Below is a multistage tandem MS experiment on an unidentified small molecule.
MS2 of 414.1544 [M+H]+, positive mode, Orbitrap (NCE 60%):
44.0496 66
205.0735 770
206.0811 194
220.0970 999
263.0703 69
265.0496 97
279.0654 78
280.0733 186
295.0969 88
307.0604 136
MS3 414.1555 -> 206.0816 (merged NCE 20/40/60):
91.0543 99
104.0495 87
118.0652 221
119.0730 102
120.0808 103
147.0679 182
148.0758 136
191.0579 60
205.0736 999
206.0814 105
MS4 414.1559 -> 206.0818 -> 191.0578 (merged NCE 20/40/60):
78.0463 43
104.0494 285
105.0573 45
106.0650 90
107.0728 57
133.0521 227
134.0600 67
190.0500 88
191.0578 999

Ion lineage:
C22H24NO7+ -(C11H12O4)-> C11H12NO3+ -(CH3)-> C10H9NO3+
FORMULA	C22H23NO7
SMILES	COc1ccc2c(c1OC)C(=O)OC2C1c2c(cc3c(c2OC)OCO3)CCN1C
NAME	Gnoscopine
MAIN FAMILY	Papaveraceae
